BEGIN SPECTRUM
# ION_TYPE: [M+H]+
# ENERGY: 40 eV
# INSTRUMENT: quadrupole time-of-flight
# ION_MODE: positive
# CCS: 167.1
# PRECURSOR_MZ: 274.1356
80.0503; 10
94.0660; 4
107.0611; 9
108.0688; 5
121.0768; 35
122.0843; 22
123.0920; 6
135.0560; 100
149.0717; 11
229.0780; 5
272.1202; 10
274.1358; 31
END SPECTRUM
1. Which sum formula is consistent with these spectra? C15H16FN3O
2. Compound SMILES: Cc1ccc(F)cc1NC(=O)c1ccc(N(C)C)nc1
